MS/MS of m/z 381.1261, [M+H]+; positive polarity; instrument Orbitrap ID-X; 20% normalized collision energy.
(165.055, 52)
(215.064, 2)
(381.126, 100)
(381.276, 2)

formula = C21H20N2O3S
precursor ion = C21H21N2O3S+
smiles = COc1ccc(C(=O)N2CCc3cc(-c4csc(C)n4)ccc32)c(OC)c1
name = 1-(2,4-DIMETHOXYBENZOYL)-5-(2-METHYL-1,3-THIAZOL-4-YL)-2,3-DIHYDRO-1H-INDOLE
